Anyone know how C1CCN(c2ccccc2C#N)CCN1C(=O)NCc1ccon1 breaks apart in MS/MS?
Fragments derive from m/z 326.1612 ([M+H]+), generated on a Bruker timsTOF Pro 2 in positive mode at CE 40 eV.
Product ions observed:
131.062 27
145.077 53
159.092 22
172.088 16
200.083 100
200.119 57
202.135 18
228.114 32
